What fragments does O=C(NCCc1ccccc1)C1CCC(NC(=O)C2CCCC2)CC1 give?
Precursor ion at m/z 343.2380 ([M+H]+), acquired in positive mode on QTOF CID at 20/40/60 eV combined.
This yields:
mass	height	ion
69.070	13	C5H9+
77.039	4	C6H5+
79.054	5	C6H7+
81.070	9	C6H9+
83.085	5	C6H11+
103.054	4	C8H7+
105.070	61	C8H9+
122.097	16	C8H12N+
126.092	100	C7H12NO+
133.101	6
148.076	6	C9H10NO+
222.149	8	C13H20NO2+
229.170	53	C15H21N2+
230.154	24	C15H20NO+
247.181	26	C15H23N2O+
343.239	58	C21H31N2O2+
Ion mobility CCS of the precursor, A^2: 189.1
